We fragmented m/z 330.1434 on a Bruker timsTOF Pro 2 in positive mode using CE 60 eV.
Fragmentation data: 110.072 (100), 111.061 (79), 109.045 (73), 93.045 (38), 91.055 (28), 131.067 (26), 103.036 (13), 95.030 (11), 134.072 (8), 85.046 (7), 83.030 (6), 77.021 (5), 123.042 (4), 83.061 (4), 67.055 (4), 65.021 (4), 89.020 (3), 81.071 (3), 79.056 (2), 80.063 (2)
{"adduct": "[M+H]+", "neutral_mass": "329.1351", "precursor_ion": "C15H19F3N3O2+", "fragments": "111.061 C7H8F+, 110.072 C5H8N3+, 109.045 C7H6F+", "formula": "C15H18F3N3O2", "smiles": "CC(=O)Nc1cccnc1NC(=O)C1CCCC(C(F)(F)F)C1"}
